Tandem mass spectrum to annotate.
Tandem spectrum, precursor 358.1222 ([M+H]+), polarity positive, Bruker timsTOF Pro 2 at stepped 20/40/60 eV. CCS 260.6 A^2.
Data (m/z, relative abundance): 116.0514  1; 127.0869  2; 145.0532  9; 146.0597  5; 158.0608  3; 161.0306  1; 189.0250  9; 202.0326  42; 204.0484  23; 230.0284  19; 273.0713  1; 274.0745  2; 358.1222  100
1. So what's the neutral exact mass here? 357.1147
2. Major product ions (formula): 230.0284 C12H8NO2S+; 204.0484 C11H10NOS+; 202.0326 C11H8NOS+; 189.0250 C10H7NOS+
3. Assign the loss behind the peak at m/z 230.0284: C6H12N2O
4. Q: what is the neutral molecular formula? C18H19N3O3S
5. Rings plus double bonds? 11
6. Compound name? 4-[2-(2,3-dihydro-1-benzofuran-5-yl)-1,3-thiazole-5-carbonyl]-3,3-dimethylpiperazin-2-one
7. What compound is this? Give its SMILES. CC1(C)C(=O)NCCN1C(=O)c1cnc(-c2ccc3c(c2)CCO3)s1
